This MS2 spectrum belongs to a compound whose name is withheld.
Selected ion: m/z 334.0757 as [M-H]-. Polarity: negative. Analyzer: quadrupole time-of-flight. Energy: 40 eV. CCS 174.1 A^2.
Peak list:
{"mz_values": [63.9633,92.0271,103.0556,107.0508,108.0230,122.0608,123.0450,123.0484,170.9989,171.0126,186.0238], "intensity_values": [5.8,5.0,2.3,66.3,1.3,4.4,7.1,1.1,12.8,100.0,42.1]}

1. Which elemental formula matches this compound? C16H17NO5S
2. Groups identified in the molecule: carboxylic acid; methoxy; sulfonamide; benzene ring
3. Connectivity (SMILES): COc1cccc(S(=O)(=O)NC(Cc2ccccc2)C(=O)O)c1
